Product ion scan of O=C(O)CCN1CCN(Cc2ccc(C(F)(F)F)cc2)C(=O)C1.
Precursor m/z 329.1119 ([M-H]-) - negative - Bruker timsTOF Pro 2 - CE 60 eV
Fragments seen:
# large (above 30% of base peak)
126.0341 [C9H4N-], 145.0262 [C7H4F3-], 166.0479 [C9H6F2N-], 184.0372 [C9H5F3N-]
# medium (5-30%)
70.0307 [C3H4NO-], 82.0303 [C4H4NO-], 93.0468, 144.0296, 146.0414 [C9H5FN-], 159.0426 [C8H6F3-], 180.0272 [C9H4F2NO-], 199.0249 [C9H4F3NO-]
CCS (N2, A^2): 177.0
